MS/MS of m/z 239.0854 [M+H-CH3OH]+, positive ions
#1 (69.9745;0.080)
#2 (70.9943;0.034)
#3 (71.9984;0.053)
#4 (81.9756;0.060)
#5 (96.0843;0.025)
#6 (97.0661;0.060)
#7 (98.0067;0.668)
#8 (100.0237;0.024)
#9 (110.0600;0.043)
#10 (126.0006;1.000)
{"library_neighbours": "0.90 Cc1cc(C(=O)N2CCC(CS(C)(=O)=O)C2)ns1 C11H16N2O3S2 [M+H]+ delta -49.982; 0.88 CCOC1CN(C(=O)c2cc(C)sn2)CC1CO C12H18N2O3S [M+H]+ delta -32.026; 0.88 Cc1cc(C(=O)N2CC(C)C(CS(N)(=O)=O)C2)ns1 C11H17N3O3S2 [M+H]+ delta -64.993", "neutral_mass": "270.1038", "formula": "C12H18N2O3S", "fragments": "126.0006 C5H4NOS+, 98.0067 C4H4NS+, 81.9756 C3NS+", "smiles": "COC1(CO)CCCN(C(=O)c2cc(C)sn2)C1", "instrument": "Bruker timsTOF Pro 2", "collision_energy": "40 eV", "ccs": "147.5"}
